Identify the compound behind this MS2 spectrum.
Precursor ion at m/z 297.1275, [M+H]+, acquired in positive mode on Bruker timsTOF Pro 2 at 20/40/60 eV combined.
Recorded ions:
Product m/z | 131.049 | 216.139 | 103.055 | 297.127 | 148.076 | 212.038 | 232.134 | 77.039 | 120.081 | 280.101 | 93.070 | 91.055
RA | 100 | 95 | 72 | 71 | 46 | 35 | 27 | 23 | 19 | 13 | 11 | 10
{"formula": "C14H20N2O3S", "groups": "amide, sulfonamide, benzene ring", "smiles": "Cc1cc(C)c(S(N)(=O)=O)cc1C(=O)NCC1CCC1"}
